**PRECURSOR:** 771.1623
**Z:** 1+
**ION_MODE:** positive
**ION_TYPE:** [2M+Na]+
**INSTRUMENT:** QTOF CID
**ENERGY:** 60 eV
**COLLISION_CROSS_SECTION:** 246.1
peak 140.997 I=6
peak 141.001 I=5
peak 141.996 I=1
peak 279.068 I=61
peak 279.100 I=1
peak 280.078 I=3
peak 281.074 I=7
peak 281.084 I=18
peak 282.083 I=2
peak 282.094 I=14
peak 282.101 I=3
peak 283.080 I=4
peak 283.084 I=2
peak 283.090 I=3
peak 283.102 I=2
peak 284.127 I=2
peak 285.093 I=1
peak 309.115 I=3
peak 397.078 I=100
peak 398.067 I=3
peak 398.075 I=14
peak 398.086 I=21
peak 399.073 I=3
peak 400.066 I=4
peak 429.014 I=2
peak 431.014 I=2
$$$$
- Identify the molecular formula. C17H18N4O2S2
- Output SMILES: Cc1sc2nc(-c3cccnc3)nc(NC3CCS(=O)(=O)C3)c2c1C
